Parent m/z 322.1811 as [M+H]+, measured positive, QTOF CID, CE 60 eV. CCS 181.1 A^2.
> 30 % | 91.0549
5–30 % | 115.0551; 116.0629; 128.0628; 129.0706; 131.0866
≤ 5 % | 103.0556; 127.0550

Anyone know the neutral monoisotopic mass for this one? 321.1729. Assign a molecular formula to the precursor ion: C21H24NO2+. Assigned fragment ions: 131.0866 C10H11+, 129.0706 C10H9+, 116.0629 C9H8+, 115.0551 C9H7+, 91.0549 C7H7+. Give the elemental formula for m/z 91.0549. C7H7+. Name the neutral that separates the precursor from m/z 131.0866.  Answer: C11H13NO2. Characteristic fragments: 91.0549 = benzyl/tropylium. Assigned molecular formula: C21H23NO2. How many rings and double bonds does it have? 11. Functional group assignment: amide; alcohol; benzene ring. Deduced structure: O=C(NC1CC(c2ccccc2)C1)C1(O)CCc2ccccc2C1. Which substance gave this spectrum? 2-hydroxy-N-(3-phenylcyclobutyl)-1,2,3,4-tetrahydronaphthalene-2-carboxamide.
